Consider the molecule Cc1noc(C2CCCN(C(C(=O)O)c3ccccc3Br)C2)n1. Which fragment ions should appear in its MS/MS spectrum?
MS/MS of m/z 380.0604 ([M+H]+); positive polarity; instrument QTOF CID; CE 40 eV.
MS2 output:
      No.       M/Z rel. int. annotation
---------------------------------------
        1   134.037       100  C6H4N3O+
        2   139.087        17 C7H11N2O+
        3   334.056        13 C15H17BrN3O+
        4   168.114        13 C8H14N3O+
        5   199.100         7 C13H13NO+
        6    84.082         4   C5H10N+
        7    78.047         3     C6H6+
        8   112.077         2  C6H10NO+
        9   222.987         2
CCS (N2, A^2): 179.3
